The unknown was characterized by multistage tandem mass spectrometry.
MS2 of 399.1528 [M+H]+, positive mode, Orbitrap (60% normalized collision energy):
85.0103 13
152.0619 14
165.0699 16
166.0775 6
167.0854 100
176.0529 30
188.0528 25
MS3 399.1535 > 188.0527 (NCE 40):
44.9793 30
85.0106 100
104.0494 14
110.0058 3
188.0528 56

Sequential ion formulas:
C25H23N2OS+ -(C14H13NO)-> C11H10NS+
1. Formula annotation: C25H22N2OS
2. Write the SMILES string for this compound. O=C(NCCc1csc(-c2ccccc2)n1)C(c1ccccc1)c1ccccc1
